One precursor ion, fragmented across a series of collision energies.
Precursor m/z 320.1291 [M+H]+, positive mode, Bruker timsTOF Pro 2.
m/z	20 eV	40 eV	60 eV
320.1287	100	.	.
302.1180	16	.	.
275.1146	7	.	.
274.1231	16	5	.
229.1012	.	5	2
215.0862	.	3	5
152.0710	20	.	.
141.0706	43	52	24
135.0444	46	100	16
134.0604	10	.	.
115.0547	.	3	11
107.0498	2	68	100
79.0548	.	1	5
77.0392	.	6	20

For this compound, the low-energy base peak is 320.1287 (C20H18NO3+) and the high-energy base peak is 107.0498 (C7H7O+).
1. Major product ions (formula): 302.1180 C20H16NO2+; 274.1231 C19H16NO+; 152.0710 C8H10NO2+; 141.0706 C11H9+; 135.0444 C8H7O2+; 107.0498 C7H7O+; 77.0392 C6H5+
2. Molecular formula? C20H17NO3
3. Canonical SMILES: O=C(Cc1cccc2ccccc12)NCc1ccc(C(=O)O)cc1
